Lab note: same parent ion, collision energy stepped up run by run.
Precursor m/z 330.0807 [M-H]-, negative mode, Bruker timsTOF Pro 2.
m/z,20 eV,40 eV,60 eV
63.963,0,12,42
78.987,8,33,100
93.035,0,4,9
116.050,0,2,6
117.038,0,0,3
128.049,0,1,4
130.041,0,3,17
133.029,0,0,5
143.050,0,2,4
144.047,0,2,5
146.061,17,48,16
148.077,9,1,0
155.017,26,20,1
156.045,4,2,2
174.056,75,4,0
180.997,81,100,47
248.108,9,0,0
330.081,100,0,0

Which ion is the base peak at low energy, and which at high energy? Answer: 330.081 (C17H16NO4S-) and 78.987 (CH3O2S-), respectively.
1. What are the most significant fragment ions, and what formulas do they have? 180.997 C8H5O3S-, 174.056 C10H8NO2-, 155.017 C7H7O2S-, 146.061 C9H8NO-, 130.041 C9H6O-, 78.987 CH3O2S-, 63.963 O2S-
2. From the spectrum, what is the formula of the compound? C17H17NO4S
3. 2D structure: CS(=O)(=O)c1ccccc1C(=O)NC1c2ccccc2CC1O
